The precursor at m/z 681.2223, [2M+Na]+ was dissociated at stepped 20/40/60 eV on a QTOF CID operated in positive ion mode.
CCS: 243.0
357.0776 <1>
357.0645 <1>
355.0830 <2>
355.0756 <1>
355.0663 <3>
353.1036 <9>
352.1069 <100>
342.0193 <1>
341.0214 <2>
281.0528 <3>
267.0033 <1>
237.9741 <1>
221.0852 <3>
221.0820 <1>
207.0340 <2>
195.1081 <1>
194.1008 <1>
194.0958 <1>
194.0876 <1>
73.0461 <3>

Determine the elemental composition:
C17H16FN3O3
Interpreted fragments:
352.1069 C17H16FN3NaO3+
What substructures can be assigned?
alcohol, tertiary amine, benzene ring, pyrrolidine, furan, aryl fluoride
Predicted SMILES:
n1nc(-c2ccco2)oc1CN1CC(O)CC1c1ccc(F)cc1
